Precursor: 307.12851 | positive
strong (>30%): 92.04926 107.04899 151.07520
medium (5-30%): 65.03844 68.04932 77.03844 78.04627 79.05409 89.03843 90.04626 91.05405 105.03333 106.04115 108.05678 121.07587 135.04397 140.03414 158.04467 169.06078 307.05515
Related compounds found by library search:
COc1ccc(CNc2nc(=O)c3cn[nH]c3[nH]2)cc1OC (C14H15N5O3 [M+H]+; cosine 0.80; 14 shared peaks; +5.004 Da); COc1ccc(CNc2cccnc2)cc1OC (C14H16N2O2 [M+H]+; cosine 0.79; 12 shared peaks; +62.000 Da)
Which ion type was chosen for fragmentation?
[M+H]+
Theoretical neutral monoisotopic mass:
306.1216
Possible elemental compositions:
C15H18N2O5 (-1.1 ppm), C10H19ClN6O3 (+1.7 ppm), C21H16F2 (-2.5 ppm), C12H19FN2O6 (-4.8 ppm); 20 CHNOPSFCl formulas within 5 ppm
Molecular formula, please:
C15H18N2O5
Neutral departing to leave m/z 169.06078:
C8H10O2
Present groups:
lactone; methoxy; urea; benzene ring; morpholine; pyrrolidine
SMILES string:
COc1ccc(CNC(=O)N2CC3CC2C(=O)O3)cc1OC
Instrument:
Orbitrap ID-X, MSn scans merged into one pseudo-MS2
CE:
merged NCE 20/30/40/60
